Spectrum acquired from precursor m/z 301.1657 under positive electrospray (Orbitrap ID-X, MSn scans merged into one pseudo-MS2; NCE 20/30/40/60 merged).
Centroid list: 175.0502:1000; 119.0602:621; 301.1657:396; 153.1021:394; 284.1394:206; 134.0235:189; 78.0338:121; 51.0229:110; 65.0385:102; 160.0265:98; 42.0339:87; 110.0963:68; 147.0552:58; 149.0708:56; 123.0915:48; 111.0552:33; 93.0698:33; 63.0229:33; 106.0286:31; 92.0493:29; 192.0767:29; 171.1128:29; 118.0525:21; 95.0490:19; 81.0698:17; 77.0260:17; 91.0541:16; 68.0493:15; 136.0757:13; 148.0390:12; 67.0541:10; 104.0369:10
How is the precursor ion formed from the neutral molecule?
[M+H]+
Composition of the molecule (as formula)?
C16H20N4O2
What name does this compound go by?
2-[3-(1-methyl-1H-pyrazol-4-yl)furan-2-carbonyl]-octahydrocyclopenta[c]pyrrol-3a-amine
Best-matching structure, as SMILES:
Cn1cc(-c2ccoc2C(=O)N2CC3CCCC3(N)C2)cn1
